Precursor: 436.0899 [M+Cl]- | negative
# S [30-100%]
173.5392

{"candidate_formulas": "C13H28N3O5PS2 (-0.8 ppm), C20H20FN3O3S (-1.1 ppm), C15H29ClNO5PS (+3.1 ppm), C17H22Cl2FN5O (+4.9 ppm); 77 CHNOPSFCl formulas within 5 ppm", "formula": "C20H20FN3O3S", "rdbe": "12", "instrument": "Orbitrap ID-X", "collision_energy": "NCE 15/20/60 merged"}
